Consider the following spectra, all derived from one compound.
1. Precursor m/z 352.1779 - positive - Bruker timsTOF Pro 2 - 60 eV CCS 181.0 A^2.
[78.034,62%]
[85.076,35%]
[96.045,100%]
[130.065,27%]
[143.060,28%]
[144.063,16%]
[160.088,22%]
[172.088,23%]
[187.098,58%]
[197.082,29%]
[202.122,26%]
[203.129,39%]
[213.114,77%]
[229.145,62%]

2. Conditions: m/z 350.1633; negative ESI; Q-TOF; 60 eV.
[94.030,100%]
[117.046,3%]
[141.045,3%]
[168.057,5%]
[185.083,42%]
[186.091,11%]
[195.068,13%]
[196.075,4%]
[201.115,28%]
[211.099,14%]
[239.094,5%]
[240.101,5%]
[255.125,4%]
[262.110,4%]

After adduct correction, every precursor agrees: 351.1706 from 352.1779 as [M+H]+; 351.1706 from 350.1633 as [M-H]-.
1. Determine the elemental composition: C19H21N5O2
2. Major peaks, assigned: from the [M-H]- precursor, 211.099 C12H11N4-; 201.115 C11H13N4-; 195.068 C11H7N4-; 185.083 C10H9N4-; 94.030 C5H4NO-
3. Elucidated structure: CC(Oc1cccnc1)C(=O)Nc1ccccc1-c1nc(C(C)C)n[nH]1
